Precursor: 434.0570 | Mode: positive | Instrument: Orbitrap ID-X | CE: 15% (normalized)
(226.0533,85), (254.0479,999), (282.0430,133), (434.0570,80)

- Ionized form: [M+H]+
- Neutral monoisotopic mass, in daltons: 433.0499
- Formula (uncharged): C19H16ClN3O5S
- Enter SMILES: O=C1COc2ccc(S(=O)(=O)CC)cc2N1Cc1nc(-c2ccccc2Cl)no1
- Which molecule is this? 4-{[3-(2-CHLOROPHENYL)-1,2,4-OXADIAZOL-5-YL]METHYL}-6-(ETHANESULFONYL)-3,4-DIHYDRO-2H-1,4-BENZOXAZIN-3-ONE
